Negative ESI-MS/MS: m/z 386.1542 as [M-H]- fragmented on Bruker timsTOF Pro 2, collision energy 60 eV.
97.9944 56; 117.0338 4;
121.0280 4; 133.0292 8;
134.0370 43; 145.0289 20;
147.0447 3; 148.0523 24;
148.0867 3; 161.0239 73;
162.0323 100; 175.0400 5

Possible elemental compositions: C20H25N3O3S (-0.5 ppm), C11H26ClN7O6 (-4.7 ppm), C14H30ClN3O5S (+5.2 ppm), C12H26FN5O6S (+7.0 ppm); 96 CHNOPSFCl formulas within 10 ppm. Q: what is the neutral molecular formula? C20H25N3O3S. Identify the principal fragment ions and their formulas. 175.0400 C10H7O3-; 147.0447 C9H7O2-; 145.0289 C9H5O2-; 133.0292 C8H5O2-; 121.0280 C7H5O2-; 117.0338 C8H5O-; 97.9944 C3H2N2S-. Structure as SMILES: CCOc1ccc2c(c1)CC(C(=O)Nc1ncc(C3CCNCC3)s1)CO2.
